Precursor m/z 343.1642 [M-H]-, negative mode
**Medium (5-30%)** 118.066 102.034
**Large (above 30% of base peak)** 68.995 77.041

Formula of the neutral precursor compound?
C17H23F3N2O2
Label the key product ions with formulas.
118.066 C8H8N-, 68.995 CF3-
What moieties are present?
alcohol; urea; benzene ring; trifluoromethyl
In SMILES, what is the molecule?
CC(NC(=O)NC1CCC(CO)CC1)(c1ccccc1)C(F)(F)F
Name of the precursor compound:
3-[(1r,4r)-4-(hydroxymethyl)cyclohexyl]-1-(1,1,1-trifluoro-2-phenylpropan-2-yl)urea
Instrument:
Bruker timsTOF Pro 2
Which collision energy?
60 eV
Collision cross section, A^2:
183.2
